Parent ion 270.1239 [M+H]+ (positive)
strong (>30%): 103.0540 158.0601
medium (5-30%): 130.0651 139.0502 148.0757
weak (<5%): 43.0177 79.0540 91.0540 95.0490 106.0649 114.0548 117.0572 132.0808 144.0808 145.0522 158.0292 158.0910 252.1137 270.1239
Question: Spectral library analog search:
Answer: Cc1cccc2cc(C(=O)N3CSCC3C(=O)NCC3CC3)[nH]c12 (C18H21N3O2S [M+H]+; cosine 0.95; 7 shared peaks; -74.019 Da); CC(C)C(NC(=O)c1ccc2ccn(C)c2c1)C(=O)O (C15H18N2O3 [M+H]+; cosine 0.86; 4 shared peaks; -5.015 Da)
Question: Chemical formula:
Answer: C15H15N3O2
Question: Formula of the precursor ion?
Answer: C15H16N3O2+
Question: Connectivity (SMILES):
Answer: Cc1ccc2[nH]c(C(=O)NCc3cc(C)on3)cc2c1
Question: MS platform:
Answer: Orbitrap ID-X
Question: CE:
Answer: NCE 15/20/60 merged
